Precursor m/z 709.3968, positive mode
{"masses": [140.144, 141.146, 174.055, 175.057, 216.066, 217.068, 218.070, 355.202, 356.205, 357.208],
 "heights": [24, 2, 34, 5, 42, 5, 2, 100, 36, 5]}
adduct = [2M+H]+
formula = C21H26N2O3
precursor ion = C42H53N4O6+
fragments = 355.202 C21H27N2O3+; 216.066 C12H10NO3+; 174.055 C10H8NO2+
groups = amide, imide, benzene ring, piperidine
smiles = Cc1ccc2c(c1)C(=O)N(CCC(=O)N1CCCC3CCCCC31)C2=O
name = 2-[3-(decahydroquinolin-1-yl)-3-oxopropyl]-5-methyl-2,3-dihydro-1H-isoindole-1,3-dione
instrument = Bruker timsTOF Pro 2
collision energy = stepped 20/40/60 eV
ccs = 264.8
